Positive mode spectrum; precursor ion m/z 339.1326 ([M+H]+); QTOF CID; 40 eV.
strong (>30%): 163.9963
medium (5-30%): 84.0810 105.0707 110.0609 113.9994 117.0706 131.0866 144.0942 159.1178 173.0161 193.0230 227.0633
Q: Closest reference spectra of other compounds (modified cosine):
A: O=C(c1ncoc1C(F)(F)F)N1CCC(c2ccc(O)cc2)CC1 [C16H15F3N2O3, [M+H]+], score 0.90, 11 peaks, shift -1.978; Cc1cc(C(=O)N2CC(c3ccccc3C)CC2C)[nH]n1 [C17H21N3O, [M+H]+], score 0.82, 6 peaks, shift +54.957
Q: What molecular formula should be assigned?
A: C17H17F3N2O2
Q: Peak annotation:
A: 227.0633 C10H9F2N2O2+; 193.0230 C6H4F3N2O2+; 173.0161 C6H3F2N2O2+; 163.9963 C5HF3NO2+; 84.0810 C5H10N+
Q: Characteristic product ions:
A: 84.0810 = tetrahydropyridinium (piperidine type)
Q: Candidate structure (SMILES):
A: Cc1ccccc1C1CCN(C(=O)c2ncoc2C(F)(F)F)CC1
